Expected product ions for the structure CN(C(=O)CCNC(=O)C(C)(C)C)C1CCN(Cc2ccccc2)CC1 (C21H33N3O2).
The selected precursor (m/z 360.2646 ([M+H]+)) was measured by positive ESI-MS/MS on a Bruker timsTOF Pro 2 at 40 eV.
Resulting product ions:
72.0445,2 "C3H6NO+";
85.0644,4 "C5H9O+";
91.0545,100 "C7H7+";
114.0917,8 "C6H12NO+";
156.1021,13 "C8H14NO2+";
174.1281,95 "C12H16N+";
205.1699,4 "C13H21N2+";
259.1803,5 "C16H23N2O+"
CCS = 185.6
